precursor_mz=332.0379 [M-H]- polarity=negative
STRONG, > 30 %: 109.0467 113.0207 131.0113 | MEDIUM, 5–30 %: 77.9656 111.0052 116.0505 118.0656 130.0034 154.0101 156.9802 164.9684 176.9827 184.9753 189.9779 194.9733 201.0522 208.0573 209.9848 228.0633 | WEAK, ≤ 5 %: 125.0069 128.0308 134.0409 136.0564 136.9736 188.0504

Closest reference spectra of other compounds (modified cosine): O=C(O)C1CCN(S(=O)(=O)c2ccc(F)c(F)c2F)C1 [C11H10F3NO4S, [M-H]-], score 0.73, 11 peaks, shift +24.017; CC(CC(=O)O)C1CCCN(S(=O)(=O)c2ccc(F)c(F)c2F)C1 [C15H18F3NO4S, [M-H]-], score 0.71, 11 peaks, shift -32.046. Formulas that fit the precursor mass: C11H15N3O5S2 (-0.4 ppm), C9H17FNO7PS (+1.3 ppm), C14H11F4NO2S (+1.5 ppm); 92 CHNOPSFCl formulas within 10 ppm. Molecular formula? C14H11F4NO2S. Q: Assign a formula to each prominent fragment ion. 209.9848 C6H3F3NO2S-, 189.9779 C6H2F2NO2S-, 184.9753 C7HF2NOS-, 176.9827 C6H3F2O2S-, 131.0113 C6H2F3-, 116.0505 C8H6N-, 113.0207 C6H3F2-, 111.0052 C6HF2-. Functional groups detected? sulfonamide, benzene ring, aryl fluoride. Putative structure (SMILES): O=S(=O)(NCCc1ccccc1F)c1ccc(F)c(F)c1F. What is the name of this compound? 2,3,4-trifluoro-N-[2-(2-fluorophenyl)ethyl]benzene-1-sulfonamide. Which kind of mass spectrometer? Bruker timsTOF Pro 2. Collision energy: 40 eV. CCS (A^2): 165.8.
